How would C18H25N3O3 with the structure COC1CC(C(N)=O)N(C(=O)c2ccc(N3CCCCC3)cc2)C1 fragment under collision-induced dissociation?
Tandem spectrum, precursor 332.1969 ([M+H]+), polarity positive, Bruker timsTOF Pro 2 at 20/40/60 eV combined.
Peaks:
{104.050;4.3 118.065;3.0 120.045;5.1 132.045;11.4 132.081;2.9 142.123;3.6 146.060;4.1 160.113;6.1 165.103;4.8 188.108;100.0 203.082;5.7 332.197;16.3}
